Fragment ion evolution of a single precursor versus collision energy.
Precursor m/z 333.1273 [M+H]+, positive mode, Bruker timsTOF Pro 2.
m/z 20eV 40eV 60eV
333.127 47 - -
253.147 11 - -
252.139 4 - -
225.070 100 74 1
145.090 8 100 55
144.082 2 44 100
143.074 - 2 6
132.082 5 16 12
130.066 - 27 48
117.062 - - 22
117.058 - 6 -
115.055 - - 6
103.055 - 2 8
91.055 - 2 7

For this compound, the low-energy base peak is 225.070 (C10H13N2O2S+) and the high-energy base peak is 144.082 (C10H10N+).
{"fragments": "253.147 C17H19NO+, 225.070 C10H13N2O2S+, 145.090 C10H11N+, 144.082 C10H10N+, 132.082 C9H10N+, 130.066 C9H8N+", "formula": "C17H20N2O3S", "smiles": "Cc1cccc(OCCN2CCc3cc(S(N)(=O)=O)ccc32)c1"}
